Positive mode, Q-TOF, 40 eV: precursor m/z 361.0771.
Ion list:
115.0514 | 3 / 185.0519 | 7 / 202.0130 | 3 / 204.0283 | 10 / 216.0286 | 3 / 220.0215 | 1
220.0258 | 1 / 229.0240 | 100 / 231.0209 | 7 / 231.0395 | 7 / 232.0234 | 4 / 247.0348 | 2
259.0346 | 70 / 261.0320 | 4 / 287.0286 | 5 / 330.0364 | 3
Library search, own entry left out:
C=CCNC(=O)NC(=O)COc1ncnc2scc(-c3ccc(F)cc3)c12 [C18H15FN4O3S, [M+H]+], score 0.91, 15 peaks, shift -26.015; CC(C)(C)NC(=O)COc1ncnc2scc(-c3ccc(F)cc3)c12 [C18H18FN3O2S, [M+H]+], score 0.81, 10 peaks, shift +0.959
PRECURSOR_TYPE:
[M+H]+
Monoisotopic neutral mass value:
360.0692
Elemental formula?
C16H13FN4O3S
Can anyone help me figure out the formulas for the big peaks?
259.0346 C13H8FN2OS+; 231.0395 C12H8FN2S+; 229.0240 C12H6FN2S+
Deduced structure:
CNC(=O)NC(=O)COc1ncnc2scc(-c3ccc(F)cc3)c12
